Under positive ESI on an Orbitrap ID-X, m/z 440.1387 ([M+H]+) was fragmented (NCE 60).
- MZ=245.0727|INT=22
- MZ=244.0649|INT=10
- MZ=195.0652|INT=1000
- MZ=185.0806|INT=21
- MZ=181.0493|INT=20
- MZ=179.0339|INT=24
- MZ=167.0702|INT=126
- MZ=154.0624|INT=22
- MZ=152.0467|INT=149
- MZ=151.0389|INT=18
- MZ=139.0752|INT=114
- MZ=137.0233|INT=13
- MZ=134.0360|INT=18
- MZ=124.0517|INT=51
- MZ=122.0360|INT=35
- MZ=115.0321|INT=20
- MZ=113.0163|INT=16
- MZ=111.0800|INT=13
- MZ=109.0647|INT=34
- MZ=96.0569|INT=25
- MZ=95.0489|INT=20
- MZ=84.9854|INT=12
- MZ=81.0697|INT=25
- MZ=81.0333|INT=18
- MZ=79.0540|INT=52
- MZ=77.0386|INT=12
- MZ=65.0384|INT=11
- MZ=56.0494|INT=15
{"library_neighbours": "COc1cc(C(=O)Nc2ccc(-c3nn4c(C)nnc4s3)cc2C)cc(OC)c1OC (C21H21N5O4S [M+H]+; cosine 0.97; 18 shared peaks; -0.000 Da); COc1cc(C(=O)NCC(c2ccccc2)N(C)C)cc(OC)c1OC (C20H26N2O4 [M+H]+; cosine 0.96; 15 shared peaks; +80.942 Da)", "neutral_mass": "439.1314", "candidate_formulas": "C21H21N5O4S (0.0 ppm), C15H20F3N5O7 (-0.1 ppm), C16H25NO13 (-2.7 ppm), C18H19F6N3O3 (-3.7 ppm); 116 CHNOPSFCl formulas within 5 ppm", "formula": "C21H21N5O4S", "fragments": "195.0652 C10H11O4+, 167.0702 C9H11O3+, 152.0467 C8H8O3+, 139.0752 C8H11O2+, 124.0517 C7H8O2+, 109.0647 C7H9O+, 79.0540 C6H7+", "smiles": "CCc1nnc2sc(-c3ccc(NC(=O)c4cc(OC)c(OC)c(OC)c4)cc3)nn12"}
